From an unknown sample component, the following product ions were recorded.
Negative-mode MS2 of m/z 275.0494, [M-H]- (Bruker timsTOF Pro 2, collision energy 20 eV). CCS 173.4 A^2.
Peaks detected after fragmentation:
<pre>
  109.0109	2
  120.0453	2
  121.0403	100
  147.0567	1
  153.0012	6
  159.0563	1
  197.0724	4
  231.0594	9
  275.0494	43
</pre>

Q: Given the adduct [M-H]-, what is the neutral mass? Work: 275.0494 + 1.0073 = 276.0567 Da.
With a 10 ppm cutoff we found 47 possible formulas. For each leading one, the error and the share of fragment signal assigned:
C13H12N2O3S -0.7 ppm, 100%
C7H13N6O2PS +3.1 ppm, 100%
C10H10F2N2O5 +3.3 ppm, 97%
C10H13FN2O4S -4.8 ppm, 100%
C9H11F2N4O2P -7.6 ppm, 100%
Parsimony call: C13H12N2O3S (-0.7 ppm, RDBE 9) beats C7H13N6O2PS, which covers the fragments equally but needs more heteroatom kinds.
How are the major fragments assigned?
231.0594 C12H11N2OS-, loss of carbon dioxide (CO2)
153.0012 C7H5O2S-, loss of C6H6N2O
121.0403 C6H5N2O-, loss of C7H6O2S
Correct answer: O=C(O)CC(NC(=O)c1cccnc1)c1cccs1 with formula C13H12N2O3S
